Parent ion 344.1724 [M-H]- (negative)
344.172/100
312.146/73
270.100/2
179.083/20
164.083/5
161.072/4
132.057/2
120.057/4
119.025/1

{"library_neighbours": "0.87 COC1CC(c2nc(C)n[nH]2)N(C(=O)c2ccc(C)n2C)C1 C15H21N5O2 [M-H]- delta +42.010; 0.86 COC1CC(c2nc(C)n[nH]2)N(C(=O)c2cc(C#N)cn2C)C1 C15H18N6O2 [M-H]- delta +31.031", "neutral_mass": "345.1801", "formula": "C17H23N5O3", "neutral_losses": "CH4O (methanol) to 312.146", "smiles": "COC1CC(c2nc(C)n[nH]2)N(C(=O)c2ccnc(OC(C)C)c2)C1", "instrument": "Bruker timsTOF Pro 2", "collision_energy": "20 eV", "ccs": "195.1"}
